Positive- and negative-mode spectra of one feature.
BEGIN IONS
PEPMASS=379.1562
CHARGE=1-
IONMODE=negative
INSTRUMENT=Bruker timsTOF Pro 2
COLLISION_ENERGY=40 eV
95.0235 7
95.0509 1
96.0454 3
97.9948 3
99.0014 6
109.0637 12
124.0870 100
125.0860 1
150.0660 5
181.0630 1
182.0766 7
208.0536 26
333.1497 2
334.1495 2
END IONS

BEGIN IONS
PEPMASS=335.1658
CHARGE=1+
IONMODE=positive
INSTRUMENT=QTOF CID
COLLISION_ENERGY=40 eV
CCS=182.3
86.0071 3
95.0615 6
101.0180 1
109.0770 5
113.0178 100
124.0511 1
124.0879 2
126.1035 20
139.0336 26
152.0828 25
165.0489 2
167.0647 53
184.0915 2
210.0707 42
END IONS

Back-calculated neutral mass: 334.1580 from 379.1562 as [M+HCOO]-, 334.1585 from 335.1658 as [M+H]+.
What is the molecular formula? C15H22N6OS. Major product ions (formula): from the [M+HCOO]- precursor, 208.0536 C9H10N3OS-, 182.0766 C8H12N3S-, 150.0660 C7H8N3O-, 124.0870 C6H10N3-, 99.0014 C3H3N2S-. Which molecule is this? 3-(3-ethyl-1-methyl-1H-pyrazol-4-yl)-1-[1-(1,3-thiazol-2-yl)piperidin-4-yl]urea. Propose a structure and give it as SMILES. c1(CC)nn(C)cc1NC(=O)NC1CCN(c2nccs2)CC1.
